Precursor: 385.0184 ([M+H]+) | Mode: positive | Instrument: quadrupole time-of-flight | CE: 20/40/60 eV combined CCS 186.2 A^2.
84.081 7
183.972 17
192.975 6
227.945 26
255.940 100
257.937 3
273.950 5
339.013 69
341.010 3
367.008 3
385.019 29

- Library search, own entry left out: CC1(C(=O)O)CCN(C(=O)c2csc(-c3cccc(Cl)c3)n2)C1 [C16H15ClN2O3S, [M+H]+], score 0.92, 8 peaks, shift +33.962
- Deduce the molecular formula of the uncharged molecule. C16H14Cl2N2O3S
- Identify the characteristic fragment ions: 84.081 = tetrahydropyridinium (piperidine type)
- SMILES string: O=C(O)C1CCCCN1C(=O)c1csc(-c2ccc(Cl)c(Cl)c2)n1
